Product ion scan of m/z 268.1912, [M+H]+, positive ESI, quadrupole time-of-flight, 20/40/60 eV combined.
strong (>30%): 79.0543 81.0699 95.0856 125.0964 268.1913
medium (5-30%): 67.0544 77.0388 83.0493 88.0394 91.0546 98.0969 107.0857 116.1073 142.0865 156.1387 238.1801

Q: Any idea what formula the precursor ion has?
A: C15H26NO3+
Q: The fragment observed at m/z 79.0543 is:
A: C6H7+
Q: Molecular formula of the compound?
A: C15H25NO3
Q: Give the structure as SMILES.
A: O=C(N1CCCC(CO)C1)C1(C2CC2)CCOCC1
Q: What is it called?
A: [1-(4-cyclopropyloxane-4-carbonyl)piperidin-3-yl]methanol
